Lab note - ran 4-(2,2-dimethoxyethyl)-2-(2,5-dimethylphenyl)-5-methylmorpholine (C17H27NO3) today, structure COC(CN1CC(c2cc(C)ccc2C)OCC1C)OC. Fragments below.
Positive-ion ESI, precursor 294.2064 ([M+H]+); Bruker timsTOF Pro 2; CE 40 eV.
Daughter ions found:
(91.055, 20.6) = C7H7+
(105.070, 23.6) = C8H9+
(119.086, 28.6) = C9H11+
(130.076, 17.8) = C10H10+
(131.086, 51.9) = C10H11+
(133.102, 100.0) = C10H13+
(145.101, 21.9) = C11H13+
(157.090, 30.7) = C11H11N+
(172.113, 36.6) = C12H14N+
(230.155, 15.2) = C15H20NO+
CCS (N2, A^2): 172.7
